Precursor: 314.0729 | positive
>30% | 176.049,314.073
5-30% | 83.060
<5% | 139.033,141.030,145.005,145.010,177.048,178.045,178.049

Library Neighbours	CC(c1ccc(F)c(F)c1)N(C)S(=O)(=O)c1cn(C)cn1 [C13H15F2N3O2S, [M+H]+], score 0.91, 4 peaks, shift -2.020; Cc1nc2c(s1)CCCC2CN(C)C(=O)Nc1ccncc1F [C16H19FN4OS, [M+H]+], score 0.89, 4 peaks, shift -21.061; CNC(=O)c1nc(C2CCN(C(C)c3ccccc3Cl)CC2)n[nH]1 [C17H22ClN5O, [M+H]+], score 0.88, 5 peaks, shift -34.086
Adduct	[M+H]+
Candidate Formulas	C13H16ClN3O2S (+1.4 ppm), C7H11F3N7O2P (-2.5 ppm), C6H16ClF3N5O2P (-8.3 ppm); 62 CHNOPSFCl formulas within 10 ppm
Formula	C13H16ClN3O2S
Rdbe	7
Name	N-[1-(4-chlorophenyl)ethyl]-N,1-dimethyl-1H-pyrazole-4-sulfonamide
Smiles	CC(c1ccc(Cl)cc1)N(C)S(=O)(=O)c1cnn(C)c1
Instrument	Bruker timsTOF Pro 2
Collision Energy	20 eV
Ccs	165.2
